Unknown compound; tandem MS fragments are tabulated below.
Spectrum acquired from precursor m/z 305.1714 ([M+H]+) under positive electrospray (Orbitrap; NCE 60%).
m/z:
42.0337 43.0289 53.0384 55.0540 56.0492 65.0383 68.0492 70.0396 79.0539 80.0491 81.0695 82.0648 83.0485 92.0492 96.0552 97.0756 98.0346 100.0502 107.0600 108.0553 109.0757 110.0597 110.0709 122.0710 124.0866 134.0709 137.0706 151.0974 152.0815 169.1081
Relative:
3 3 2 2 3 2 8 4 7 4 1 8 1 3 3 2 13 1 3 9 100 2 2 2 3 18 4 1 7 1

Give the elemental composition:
C14H20N6O2
Q: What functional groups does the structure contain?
amide, pyrazole
Annotation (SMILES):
Cc1cc(C)n(CC(=O)NCC2CCC(c3ncn[nH]3)O2)n1
